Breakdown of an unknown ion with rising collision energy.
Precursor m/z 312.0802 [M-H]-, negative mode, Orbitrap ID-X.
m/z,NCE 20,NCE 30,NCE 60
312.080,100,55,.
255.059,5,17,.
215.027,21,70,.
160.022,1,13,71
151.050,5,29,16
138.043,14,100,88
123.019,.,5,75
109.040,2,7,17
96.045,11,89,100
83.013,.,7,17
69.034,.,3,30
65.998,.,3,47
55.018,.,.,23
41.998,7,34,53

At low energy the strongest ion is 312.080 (C16H14N3O2S-), but at high energy 96.045 (C5H6NO-) outgrows it.
- Assign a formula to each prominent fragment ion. 215.027 C11H7N2OS-, 160.022 C9H6NS-, 151.050 C7H7N2O2-, 138.043 C6H6N2O2-, 123.019 C5H3N2O2-, 109.040 C5H5N2O-, 96.045 C5H6NO-, 41.998 CNO-
- Anyone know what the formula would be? C16H15N3O2S
- Assigned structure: Cc1noc(C)c1C(=O)NCc1ccnc(-c2cccs2)c1
